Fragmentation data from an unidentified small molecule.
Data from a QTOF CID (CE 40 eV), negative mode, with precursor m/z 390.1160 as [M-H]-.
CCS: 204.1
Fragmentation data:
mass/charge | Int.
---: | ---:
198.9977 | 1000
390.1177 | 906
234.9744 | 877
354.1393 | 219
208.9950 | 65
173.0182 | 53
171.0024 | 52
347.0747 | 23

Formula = C18H22ClN5OS
Groups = secondary amine; tertiary amine; urea; pyridine; piperazine; pyrrolidine; thiophene
Smiles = O=C(Nc1ccc(-c2ccc(Cl)s2)nc1)N1CCN(C2CCNC2)CC1
Name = N-[6-(5-chlorothiophen-2-yl)pyridin-3-yl]-4-(pyrrolidin-3-yl)piperazine-1-carboxamide
